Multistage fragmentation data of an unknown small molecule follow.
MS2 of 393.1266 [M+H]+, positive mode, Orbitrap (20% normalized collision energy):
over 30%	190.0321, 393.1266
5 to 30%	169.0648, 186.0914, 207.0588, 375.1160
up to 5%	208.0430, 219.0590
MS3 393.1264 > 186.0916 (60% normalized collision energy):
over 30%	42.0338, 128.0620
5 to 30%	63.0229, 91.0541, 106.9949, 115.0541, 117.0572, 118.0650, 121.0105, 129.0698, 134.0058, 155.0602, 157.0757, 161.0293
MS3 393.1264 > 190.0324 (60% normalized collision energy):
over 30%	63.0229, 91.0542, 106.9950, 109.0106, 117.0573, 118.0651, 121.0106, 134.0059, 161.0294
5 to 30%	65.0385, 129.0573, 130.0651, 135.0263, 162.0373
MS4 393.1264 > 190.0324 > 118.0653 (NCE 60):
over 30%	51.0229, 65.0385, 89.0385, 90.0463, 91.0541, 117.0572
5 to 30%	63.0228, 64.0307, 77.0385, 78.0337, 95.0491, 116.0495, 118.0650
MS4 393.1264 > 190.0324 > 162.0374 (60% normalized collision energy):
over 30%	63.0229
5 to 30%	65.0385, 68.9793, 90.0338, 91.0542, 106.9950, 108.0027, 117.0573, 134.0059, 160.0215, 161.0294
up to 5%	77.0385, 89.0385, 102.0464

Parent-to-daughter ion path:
C22H21N2O3S+ -(C10H9NO2S)-> C12H12NO+
C22H21N2O3S+ -(C12H13NO2)-> C10H8NOS+ -(CO)-> C9H8NS+
{"formula": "C22H20N2O3S", "smiles": "CCc1nc2ccc(C(=O)N3CCC4(CC3)OC(=O)c3ccccc34)cc2s1"}
